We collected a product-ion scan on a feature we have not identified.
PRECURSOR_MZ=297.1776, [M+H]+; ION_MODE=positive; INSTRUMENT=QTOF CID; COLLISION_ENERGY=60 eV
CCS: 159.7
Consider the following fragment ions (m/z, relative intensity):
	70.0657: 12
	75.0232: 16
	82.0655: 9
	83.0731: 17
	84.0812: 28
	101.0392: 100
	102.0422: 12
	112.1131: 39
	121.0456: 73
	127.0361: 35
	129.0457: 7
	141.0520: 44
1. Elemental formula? C16H22F2N2O
2. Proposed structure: CC(N)C1CCCN(C(=O)CCc2cc(F)ccc2F)C1
